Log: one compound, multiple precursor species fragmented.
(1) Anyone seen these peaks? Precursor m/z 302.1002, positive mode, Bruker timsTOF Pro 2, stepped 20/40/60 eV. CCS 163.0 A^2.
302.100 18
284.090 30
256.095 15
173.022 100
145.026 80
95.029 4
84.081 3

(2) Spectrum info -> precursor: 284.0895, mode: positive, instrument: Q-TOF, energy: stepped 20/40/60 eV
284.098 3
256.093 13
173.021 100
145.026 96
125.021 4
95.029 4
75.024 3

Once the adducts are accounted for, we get 301.0929 from 302.1002 as [M+H]+, 301.0928 from 284.0895 as [M+H-H2O]+.
FORMULA	C14H14F3NO3
FRAGMENTS	from the [M+H-H2O]+ precursor, 256.093 C13H13F3NO+, 173.021 C8H4F3O+, 145.026 C7H4F3+
SMILES	O=C(O)C1CCCN(C(=O)c2ccc(C(F)(F)F)cc2)C1
